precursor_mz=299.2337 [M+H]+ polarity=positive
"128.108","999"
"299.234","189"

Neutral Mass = 298.2256
Candidate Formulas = C16H30N2O3 (+2.6 ppm), C16H30F4 (-6.5 ppm), C11H28F2N6O (-9.5 ppm); 5 CHNOPSFCl formulas within 10 ppm
Formula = C16H30N2O3
Smiles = CCCC1(CO)CCN(C(=O)C(C)(C)N2CCOCC2)C1
Instrument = Bruker timsTOF Pro 2
Collision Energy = 20 eV
Ccs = 173.9
